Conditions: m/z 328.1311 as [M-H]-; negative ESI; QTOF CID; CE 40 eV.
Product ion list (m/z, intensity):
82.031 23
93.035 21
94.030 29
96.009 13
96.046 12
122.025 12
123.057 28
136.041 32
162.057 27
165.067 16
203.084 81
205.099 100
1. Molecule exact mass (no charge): 329.1376
2. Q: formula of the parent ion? C17H18N3O4-
3. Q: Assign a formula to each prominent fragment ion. 205.099 C11H13N2O2-, 203.084 C11H11N2O2-, 136.041 C7H6NO2-
4. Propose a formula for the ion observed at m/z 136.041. C7H6NO2-
5. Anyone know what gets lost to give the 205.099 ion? C6H5NO2
6. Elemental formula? C17H19N3O4
7. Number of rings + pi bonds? 10
8. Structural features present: amide; phenol; benzene ring; piperazine
9. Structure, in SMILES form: Cc1cc(CC(=O)N2CCN(C(=O)c3cccc(O)c3)CC2)no1
